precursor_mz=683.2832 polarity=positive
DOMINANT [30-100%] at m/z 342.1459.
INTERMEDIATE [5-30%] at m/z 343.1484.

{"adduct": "[2M+H]+", "formula": "C18H19N3O4", "precursor_ion": "C36H39N6O8+", "groups": "amide; benzene ring; morpholine; furan", "smiles": "O1CCN(C(=O)c2cc3cc(C)c(C)cc3o2)C(c2nnc(C)o2)C1", "instrument": "Bruker timsTOF Pro 2", "collision_energy": "20 eV", "ccs": "253.3"}
